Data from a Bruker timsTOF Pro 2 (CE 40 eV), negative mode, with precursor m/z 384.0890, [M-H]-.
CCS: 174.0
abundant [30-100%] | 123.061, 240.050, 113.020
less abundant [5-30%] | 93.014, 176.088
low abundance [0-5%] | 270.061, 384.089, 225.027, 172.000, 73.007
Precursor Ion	C18H17F3NO3S-
Formula	C18H18F3NO3S
Groups	sulfonamide, benzene ring, aryl fluoride
Name	N-[4-(2,4-difluorophenyl)oxan-4-yl]-5-fluoro-2-methylbenzene-1-sulfonamide
Smiles	Cc1ccc(F)cc1S(=O)(=O)NC1(c2ccc(F)cc2F)CCOCC1
